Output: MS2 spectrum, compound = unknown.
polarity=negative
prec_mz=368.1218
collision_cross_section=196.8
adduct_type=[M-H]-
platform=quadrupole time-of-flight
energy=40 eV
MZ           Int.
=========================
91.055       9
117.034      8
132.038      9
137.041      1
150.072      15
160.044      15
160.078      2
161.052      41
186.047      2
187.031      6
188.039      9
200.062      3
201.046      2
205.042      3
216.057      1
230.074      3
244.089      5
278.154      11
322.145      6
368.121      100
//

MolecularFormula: C20H17F2N3O2. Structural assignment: O=C(c1c[nH]nc1-c1ccc(F)cc1)N1CCOC(c2ccc(F)cc2)C1. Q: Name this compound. 2-(4-fluorophenyl)-4-[3-(4-fluorophenyl)-1H-pyrazole-4-carbonyl]morpholine.
